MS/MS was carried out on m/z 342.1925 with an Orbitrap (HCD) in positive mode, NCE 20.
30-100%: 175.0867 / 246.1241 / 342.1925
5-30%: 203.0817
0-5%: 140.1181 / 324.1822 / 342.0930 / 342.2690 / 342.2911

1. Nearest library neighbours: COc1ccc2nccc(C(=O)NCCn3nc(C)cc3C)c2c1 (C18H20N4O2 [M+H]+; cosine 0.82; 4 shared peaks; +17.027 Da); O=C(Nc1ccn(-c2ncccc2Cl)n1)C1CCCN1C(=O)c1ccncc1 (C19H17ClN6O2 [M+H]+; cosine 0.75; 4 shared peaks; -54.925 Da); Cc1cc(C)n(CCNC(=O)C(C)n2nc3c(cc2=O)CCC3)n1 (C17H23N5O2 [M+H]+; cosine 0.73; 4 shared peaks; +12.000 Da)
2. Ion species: [M+H]+
3. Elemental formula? C18H23N5O2
4. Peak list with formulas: 246.1241 C13H16N3O2+, 203.0817 C11H11N2O2+, 175.0867 C10H11N2O+
5. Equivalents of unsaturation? 10
6. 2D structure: Cc1cc(C)n(CCNC(=O)CN2CCN(c3ccccc3)C2=O)n1
